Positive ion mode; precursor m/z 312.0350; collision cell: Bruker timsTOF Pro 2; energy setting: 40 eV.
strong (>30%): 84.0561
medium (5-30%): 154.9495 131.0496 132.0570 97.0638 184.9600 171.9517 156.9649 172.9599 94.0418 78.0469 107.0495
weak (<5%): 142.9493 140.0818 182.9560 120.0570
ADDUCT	[M+H]+
FORMULA	C12H14BrN3O2
SMILES	c1cc(OCC(O)Cn2cc(C)nn2)ccc1Br
